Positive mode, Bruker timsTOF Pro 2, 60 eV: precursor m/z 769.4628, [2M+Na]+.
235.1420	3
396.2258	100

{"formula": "C21H31N3O3", "fragments": "396.2258 C21H31N3NaO3+, 235.1420 C11H20N2NaO2+", "smiles": "c1ccccc1CCCNC(=O)N1CCN(C(C)=O)C2(CCOCC2)CC1"}
